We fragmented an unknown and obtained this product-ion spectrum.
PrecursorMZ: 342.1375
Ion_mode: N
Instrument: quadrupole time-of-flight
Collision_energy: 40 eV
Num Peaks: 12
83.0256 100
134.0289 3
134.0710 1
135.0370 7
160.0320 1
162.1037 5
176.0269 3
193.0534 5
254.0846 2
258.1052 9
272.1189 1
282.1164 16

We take [M-H]-, so the intact neutral weighs 342.1375 + 1.0073 = 343.1448 Da.
Formula: C17H18FN5O2, +0.9 ppm, RDBE 11 (one of 48 candidates at 10 ppm).
My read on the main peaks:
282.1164 C15H13FN5-, loss of C2H4O2
258.1052 C14H13FN3O-, loss of C3H4N2O
176.0269 C8H3FN3O-, loss of C9H14N2O
162.1037 C9H12N3-, loss of C8H5FN2O2
135.0370 C7H4FN2-, loss of C10H13N3O2
83.0256 C3H3N2O-, loss of C14H14FN3O
Matched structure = 6-fluoro-N-[1-(5-methyl-1,2,4-oxadiazol-3-yl)cyclohexyl]-1H-1,3-benzodiazole-4-carboxamide, C17H18FN5O2, Cc1nc(C2(NC(=O)c3cc(F)cc4[nH]cnc34)CCCCC2)no1
